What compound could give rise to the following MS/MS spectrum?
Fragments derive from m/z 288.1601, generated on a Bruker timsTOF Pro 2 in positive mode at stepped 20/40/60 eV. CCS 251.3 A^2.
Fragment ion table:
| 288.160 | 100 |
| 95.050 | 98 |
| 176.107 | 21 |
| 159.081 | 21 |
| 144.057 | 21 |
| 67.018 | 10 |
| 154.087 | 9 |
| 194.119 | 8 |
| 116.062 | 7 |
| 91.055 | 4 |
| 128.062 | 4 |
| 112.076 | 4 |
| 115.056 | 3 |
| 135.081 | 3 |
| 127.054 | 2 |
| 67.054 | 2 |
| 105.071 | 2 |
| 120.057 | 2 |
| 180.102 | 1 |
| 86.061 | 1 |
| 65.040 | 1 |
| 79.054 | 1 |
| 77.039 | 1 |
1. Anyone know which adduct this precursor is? [M+H]+
2. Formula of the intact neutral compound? C17H21NO3
3. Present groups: amide; alcohol; methoxy; benzene ring; pyrrolidine
4. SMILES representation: C1(c2cccc(OC)c2)CC(O)CN1C(=O)C=C1CCC1
